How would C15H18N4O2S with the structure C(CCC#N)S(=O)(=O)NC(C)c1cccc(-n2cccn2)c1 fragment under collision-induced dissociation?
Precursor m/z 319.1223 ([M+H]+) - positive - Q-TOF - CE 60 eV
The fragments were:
"ProductMz","norm. int."
"77.0392","745"
"91.0548","356"
"103.0547","950"
"115.0549","548"
"117.0576","299"
"117.0703","658"
"118.0651","233"
"127.0548","616"
"128.0548","378"
"129.0576","549"
"130.0654","720"
"143.0736","704"
"144.0812","999"
"145.0789","324"
"154.0656","277"
"155.0621","435"
"156.0686","698"
"169.0762","329"
"171.0922","625"
"172.0901","272"
